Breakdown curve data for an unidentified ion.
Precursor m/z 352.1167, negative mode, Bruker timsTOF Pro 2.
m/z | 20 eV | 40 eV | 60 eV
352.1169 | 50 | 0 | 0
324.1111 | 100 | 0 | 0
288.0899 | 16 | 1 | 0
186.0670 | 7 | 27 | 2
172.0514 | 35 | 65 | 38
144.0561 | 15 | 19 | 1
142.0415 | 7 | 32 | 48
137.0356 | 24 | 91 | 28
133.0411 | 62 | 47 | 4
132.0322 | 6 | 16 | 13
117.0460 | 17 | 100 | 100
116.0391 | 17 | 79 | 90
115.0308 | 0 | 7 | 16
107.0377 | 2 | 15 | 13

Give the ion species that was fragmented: [M-H]-. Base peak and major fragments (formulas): 288.0899 C16H10N5O-, 172.0514 C9H6N3O-, 144.0561 C8H6N3-, 142.0415 C8H4N3-, 137.0356 C6H5N2O2-, 133.0411 C7H5N2O-, 117.0460 C7H5N2-, 116.0391 C7H4N2-. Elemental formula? C16H15N7O3. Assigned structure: O=C(NCCNc1ccccc1[N+](=O)[O-])c1cccc(-n2cnnn2)c1. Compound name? N-{2-[(2-nitrophenyl)amino]ethyl}-3-(1H-1,2,3,4-tetrazol-1-yl)benzamide.
